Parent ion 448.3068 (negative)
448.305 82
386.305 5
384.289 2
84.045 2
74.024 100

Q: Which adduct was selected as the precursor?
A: [M-H]-
Q: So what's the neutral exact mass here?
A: 449.3141
Q: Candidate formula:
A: C26H43NO5
Q: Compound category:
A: Steroids and steroid derivatives / Bile acids, alcohols and derivatives
Q: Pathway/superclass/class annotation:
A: Terpenoids / Steroids / Cholane steroids
Q: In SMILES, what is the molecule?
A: CC(CCC(=O)NCC(=O)O)C1CCC2C3C(O)CC4CC(O)CCC4(C)C3CCC12C
Q: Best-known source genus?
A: Homo
Q: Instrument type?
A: Orbitrap ID-X
Q: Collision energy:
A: stepped or merged NCE 20/45/60
